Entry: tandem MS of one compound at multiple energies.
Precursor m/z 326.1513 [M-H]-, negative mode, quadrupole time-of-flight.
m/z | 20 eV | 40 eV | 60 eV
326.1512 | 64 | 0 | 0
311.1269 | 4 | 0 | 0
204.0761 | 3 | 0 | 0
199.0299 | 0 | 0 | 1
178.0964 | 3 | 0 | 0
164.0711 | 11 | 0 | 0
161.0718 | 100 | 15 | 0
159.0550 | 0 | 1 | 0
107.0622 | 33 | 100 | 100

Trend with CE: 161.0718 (C9H9N2O-) dominant early, 107.0622 (C6H7N2-) dominant late.
1. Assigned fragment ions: 164.0711 C9H10NO2-, 161.0718 C9H9N2O-, 107.0622 C6H7N2-
2. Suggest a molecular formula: C18H21N3O3
3. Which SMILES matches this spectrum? COC(C(=O)NCCC(=O)Nc1cccc(C)n1)c1ccccc1
